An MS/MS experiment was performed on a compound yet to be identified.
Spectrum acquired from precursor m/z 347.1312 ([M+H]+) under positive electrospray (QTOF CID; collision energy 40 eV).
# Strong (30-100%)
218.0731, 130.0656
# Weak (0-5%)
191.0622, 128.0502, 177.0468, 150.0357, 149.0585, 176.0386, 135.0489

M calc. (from [M+H]+): 347.1312 - 1.0073 = 346.1239 Da
Elemental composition C20H15FN4O (+2.7 ppm, RDBE 15), picked from 80 formulas within 10 ppm.
Product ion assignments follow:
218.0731 C11H9FN3O+, loss of C9H7N
130.0656 C9H8N+, loss of C11H8FN3O
For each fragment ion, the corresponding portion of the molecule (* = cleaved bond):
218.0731 *C(=O)Nc1c(-c2ccc(F)cc2)ncn1C
130.0656 *c1nccc2ccccc12
The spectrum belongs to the C20H15FN4O compound Cn1cnc(-c2ccc(F)cc2)c1NC(=O)c1nccc2ccccc12.
